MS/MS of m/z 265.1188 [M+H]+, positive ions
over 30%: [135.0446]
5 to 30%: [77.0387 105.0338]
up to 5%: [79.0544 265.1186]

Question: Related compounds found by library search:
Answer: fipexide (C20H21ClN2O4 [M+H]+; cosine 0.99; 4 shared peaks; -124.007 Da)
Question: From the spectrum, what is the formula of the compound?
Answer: C13H16N2O4
Question: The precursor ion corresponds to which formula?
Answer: C13H17N2O4+
Question: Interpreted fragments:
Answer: 135.0446 C8H7O2+, 105.0338 C7H5O+, 79.0544 C6H7+, 77.0387 C6H5+
Question: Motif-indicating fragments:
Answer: 135.0446 = methylenedioxybenzyl or methoxybenzoyl, 77.0387 = phenyl
Question: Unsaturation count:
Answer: 7
Question: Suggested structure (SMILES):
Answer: O=C(NCc1ccc2c(c1)OCO2)C1CNCCO1
Question: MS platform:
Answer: Bruker timsTOF Pro 2
Question: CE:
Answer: 20/40/60 eV combined
Question: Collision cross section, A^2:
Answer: 164.6
